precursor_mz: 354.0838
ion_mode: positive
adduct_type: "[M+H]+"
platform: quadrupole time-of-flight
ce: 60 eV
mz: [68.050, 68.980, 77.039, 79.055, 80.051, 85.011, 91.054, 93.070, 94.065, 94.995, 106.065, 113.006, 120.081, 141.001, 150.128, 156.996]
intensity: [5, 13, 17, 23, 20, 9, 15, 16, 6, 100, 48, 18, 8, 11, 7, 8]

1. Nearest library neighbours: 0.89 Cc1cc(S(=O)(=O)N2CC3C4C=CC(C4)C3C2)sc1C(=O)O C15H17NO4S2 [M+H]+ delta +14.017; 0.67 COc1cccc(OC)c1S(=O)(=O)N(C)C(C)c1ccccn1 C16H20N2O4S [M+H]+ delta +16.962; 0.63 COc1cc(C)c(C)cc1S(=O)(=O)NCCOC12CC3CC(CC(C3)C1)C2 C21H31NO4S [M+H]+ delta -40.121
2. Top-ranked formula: C16H19NO4S2
3. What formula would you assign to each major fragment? 141.001 C6H5O2S+; 113.006 C5H5OS+; 94.995 C5H3S+; 93.070 C7H9+; 91.054 C7H7+; 85.011 C4H5S+; 79.055 C6H7+; 77.039 C6H5+
4. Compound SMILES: Cc1cc(S(=O)(=O)N2CC3C4C=CC(CC4)C3C2)sc1C(=O)O
5. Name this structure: 5-{4-azatricyclo[5.2.2.0,2,6]undec-8-ene-4-sulfonyl}-3-methylthiophene-2-carboxylic acid
